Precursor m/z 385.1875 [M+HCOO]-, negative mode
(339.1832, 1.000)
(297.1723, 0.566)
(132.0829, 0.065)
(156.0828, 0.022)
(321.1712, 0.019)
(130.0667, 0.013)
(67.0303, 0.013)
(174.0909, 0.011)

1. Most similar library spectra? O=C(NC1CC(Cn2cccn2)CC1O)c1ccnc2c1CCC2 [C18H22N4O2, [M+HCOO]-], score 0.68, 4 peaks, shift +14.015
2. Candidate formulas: C16H28ClF3N2 (0.0 ppm), C19H24N4O2 (-1.8 ppm), C18H28O6 (+2.1 ppm), C19H29FO2S (+6.1 ppm); 36 CHNOPSFCl formulas within 10 ppm
3. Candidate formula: C19H24N4O2
4. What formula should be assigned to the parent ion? C20H25N4O4-
5. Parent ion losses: CH2O2 (formic acid from the adduct) to 339.1832
6. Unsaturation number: 10
7. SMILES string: CC(=O)N1Cc2ccccc2CC1C(=O)NCC(C)Cn1cccn1
8. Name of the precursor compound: (3S)-2-acetyl-N-[2-methyl-3-(1H-pyrazol-1-yl)propyl]-1,2,3,4-tetrahydroisoquinoline-3-carboxamide
9. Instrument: Bruker timsTOF Pro 2
10. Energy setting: stepped 20/40/60 eV
11. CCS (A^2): 191.3
